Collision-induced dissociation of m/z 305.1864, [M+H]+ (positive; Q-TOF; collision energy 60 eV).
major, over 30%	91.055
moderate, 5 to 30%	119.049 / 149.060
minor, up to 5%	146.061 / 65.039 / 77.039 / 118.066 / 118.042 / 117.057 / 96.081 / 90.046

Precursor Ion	C17H25N2O3+
Formula	C17H24N2O3
Groups	amide, methoxy, tertiary amine, benzene ring, morpholine
Smiles	N1(C2CC2)CCOC(CNC(=O)c2ccccc2COC)C1
